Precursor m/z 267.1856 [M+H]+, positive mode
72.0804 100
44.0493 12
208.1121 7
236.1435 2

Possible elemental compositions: C18H22N2 (+0.1 ppm), C8H20F2N8 (+1.6 ppm), C10H26N4O2S (+2.5 ppm); 4 CHNOPSFCl formulas within 5 ppm. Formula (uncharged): C18H22N2. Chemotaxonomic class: Organoheterocyclic compounds > Benzazepines > Dibenzazepines. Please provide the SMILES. CNCCCN1c2ccccc2CCc2ccccc21. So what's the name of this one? desipramine. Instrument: Orbitrap ID-X. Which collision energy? NCE 30.
